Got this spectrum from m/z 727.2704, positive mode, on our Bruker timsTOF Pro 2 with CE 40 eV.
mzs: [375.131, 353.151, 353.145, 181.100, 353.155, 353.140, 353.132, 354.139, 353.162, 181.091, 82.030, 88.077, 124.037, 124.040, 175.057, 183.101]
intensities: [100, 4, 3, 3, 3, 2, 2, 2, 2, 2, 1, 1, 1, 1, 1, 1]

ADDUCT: [2M+Na]+
FORMULA: C18H19F3N2O2
SMILES: C(C)(c1cccc(C(F)(F)F)c1)N(C(=O)c1c(C)noc1C)C1CC1
